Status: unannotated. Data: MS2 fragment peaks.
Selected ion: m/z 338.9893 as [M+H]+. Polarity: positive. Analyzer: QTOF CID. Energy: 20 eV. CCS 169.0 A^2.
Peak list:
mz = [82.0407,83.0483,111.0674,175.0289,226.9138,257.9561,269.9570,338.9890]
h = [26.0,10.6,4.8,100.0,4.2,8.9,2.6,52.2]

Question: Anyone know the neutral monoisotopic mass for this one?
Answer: 337.9807
Question: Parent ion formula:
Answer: C10H10Cl2FN4O2S+
Question: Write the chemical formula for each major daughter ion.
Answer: 257.9561 C7H7Cl2FNO2S+, 226.9138 C6H2Cl2FO2S+, 175.0289 C4H7N4O2S+
Question: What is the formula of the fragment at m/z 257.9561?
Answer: C7H7Cl2FNO2S+
Question: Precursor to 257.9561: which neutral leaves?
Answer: C3H3N3
Question: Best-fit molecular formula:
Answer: C10H9Cl2FN4O2S
Question: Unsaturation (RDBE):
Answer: 7
Question: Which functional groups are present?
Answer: sulfonamide, benzene ring, aryl fluoride, aryl chloride
Question: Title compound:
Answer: 2,6-dichloro-4-fluoro-N-methyl-N-[(4H-1,2,4-triazol-3-yl)methyl]benzene-1-sulfonamide
Question: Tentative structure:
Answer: [nH]1cnnc1CN(C)S(=O)(=O)c1c(Cl)cc(F)cc1Cl
